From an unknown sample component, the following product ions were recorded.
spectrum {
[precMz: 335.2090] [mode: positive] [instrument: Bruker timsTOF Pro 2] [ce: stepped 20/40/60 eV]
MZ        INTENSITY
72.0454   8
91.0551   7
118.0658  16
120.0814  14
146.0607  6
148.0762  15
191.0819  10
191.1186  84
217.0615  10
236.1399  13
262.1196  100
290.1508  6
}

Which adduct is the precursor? [M+H]+
Write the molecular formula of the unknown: C17H26N4O3
What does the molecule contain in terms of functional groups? amide; imide; aniline nitrogen; urea; benzene ring
Which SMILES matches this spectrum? Cc1ccc(C(=O)N(C)C)cc1NCC(=O)NC(=O)NC(C)(C)C
